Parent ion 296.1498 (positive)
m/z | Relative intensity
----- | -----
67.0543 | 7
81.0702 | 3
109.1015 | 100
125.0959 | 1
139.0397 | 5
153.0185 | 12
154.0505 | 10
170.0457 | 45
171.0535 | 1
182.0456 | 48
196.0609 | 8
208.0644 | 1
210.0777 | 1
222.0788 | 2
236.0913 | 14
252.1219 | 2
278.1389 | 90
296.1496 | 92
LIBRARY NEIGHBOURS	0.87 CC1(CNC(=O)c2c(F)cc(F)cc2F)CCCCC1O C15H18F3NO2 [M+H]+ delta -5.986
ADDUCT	[M+H]+
FORMULA	C15H21NO5
FRAGMENTS	278.1389 C15H20NO4+, 236.0913 C12H14NO4+, 196.0609 C9H10NO4+, 182.0456 C8H8NO4+, 170.0457 C7H8NO4+, 154.0505 C7H8NO3+, 153.0185 C7H5O4+, 109.1015 C8H13+
SMILES	COc1coc(C(=O)NCC2CC(C)OC(C)C2)cc1=O
INSTRUMENT	Bruker timsTOF Pro 2
COLLISION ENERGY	20 eV
CCS	177.6
